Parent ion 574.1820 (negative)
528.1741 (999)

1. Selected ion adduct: [M+HCOO]-
2. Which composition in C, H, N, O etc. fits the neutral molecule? C28H22F3N7O
3. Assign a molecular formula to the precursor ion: C29H23F3N7O3-
4. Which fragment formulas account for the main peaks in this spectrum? 528.1741 C28H21F3N7O-
5. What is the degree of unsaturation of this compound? 20
6. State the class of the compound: Anilides
7. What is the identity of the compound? Nilotinib
8. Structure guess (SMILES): Cc1cn(-c2cc(NC(=O)c3ccc(C)c(Nc4nccc(-c5cccnc5)n4)c3)cc(C(F)(F)F)c2)cn1
9. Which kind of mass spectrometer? Orbitrap ID-X
10. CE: 15% (normalized)
